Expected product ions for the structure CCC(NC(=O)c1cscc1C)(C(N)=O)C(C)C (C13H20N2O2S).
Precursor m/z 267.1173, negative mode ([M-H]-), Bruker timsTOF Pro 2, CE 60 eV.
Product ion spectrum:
97.012	999
111.022	495
123.028	91
123.033	25
191.028	155
Ion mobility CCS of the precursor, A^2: 162.0
